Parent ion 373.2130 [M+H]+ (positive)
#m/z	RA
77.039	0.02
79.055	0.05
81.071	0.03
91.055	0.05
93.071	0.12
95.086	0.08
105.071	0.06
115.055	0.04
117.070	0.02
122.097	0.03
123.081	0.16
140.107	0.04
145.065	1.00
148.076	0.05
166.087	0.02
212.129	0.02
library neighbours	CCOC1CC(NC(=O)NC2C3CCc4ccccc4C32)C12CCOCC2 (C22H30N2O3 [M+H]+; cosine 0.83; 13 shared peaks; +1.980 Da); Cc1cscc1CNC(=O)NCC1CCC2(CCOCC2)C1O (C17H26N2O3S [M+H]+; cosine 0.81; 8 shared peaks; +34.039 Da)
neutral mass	372.2049
candidate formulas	C14H34ClN4O3P (0.0 ppm), C21H28N2O4 (+2.2 ppm), C13H32N4O6S (+3.9 ppm), C18H32N2O4S (-6.9 ppm), C13H29FN4O7 (+9.9 ppm); 57 CHNOPSFCl formulas within 10 ppm
formula	C21H28N2O4
precursor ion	C21H29N2O4+
fragments	145.065 C10H9O+, 123.081 C8H11O+, 105.071 C8H9+, 95.086 C7H11+, 93.071 C7H9+
smiles	CCOC1CC(NC(=O)NCc2c(C)oc3ccccc23)C12CCOCC2
name	3-{3-ethoxy-7-oxaspiro[3.5]nonan-1-yl}-1-[(2-methyl-1-benzofuran-3-yl)methyl]urea
instrument	Bruker timsTOF Pro 2
collision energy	40 eV
ccs	182.7
